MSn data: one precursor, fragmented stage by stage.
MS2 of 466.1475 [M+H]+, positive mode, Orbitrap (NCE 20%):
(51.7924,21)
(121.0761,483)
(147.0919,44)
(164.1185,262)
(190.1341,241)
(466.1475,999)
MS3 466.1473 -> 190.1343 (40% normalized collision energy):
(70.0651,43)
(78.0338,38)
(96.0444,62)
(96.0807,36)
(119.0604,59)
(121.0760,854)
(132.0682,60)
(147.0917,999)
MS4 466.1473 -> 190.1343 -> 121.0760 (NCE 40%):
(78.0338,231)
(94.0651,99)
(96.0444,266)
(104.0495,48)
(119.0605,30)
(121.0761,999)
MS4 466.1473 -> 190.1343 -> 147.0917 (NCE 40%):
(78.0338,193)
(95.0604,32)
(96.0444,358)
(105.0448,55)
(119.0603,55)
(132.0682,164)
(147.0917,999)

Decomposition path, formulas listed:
C21H28N3O5S2+ -(C10H12O5S2)-> C11H16N3+ -(C4H7N)-> C7H9N2+
C21H28N3O5S2+ -(C10H12O5S2)-> C11H16N3+ -(C2H5N)-> C9H11N2+
FORMULA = C21H27N3O5S2
SMILES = CCOc1ccc(S(=O)(=O)C2CS(=O)(=O)CC2N2CCN(c3ccccn3)CC2)cc1
